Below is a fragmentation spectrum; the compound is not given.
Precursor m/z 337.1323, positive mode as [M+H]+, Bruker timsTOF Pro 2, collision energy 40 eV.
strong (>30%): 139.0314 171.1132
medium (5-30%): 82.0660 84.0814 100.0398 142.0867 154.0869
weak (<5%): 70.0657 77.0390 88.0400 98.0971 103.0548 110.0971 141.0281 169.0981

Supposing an [M+H]+ ion, M works out to 337.1323 - 1.0073 = 336.1250 Da.
Taking C17H21ClN2O3 from the 66 candidates at 10 ppm (+2.8 ppm error, RDBE 8).
Fragment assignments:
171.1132 C8H15N2O2+, loss of C9H7ClO
154.0869 C8H12NO2+, loss of C9H10ClNO
142.0867 C7H12NO2+, loss of C10H10ClNO
139.0314 C8H8Cl+, loss of C9H14N2O3
100.0398 C4H6NO2+, loss of C13H16ClNO
84.0814 C5H10N+, loss of C12H12ClNO3
82.0660 C5H8N+, loss of C12H14ClNO3
Interpreted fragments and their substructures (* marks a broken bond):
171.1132 *N1CCC(CN2CCOC2=O)C1
154.0869 *CCC(C*)CN1CCOC1=O
139.0314 *Cc1ccc(C)cc1Cl
100.0398 *CN1CCOC1=O
Formula C17H21ClN2O3 - structure Cc1ccc(CC(=O)N2CCC(CN3CCOC3=O)C2)c(Cl)c1.
Stereo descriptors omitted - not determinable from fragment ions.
